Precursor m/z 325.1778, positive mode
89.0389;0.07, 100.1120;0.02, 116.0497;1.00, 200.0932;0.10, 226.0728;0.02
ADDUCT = [M+H]+
FORMULA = C17H20N6O
FRAGMENTS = 200.0932 C10H10N5+; 116.0497 C8H6N+; 89.0389 C7H5+
RDBE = 11
SMILES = n1c(NC(=O)NCCC2CCC2)ncn1Cc1ccc(C#N)cc1
INSTRUMENT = Bruker timsTOF Pro 2
COLLISION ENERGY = 40 eV
CCS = 193.9
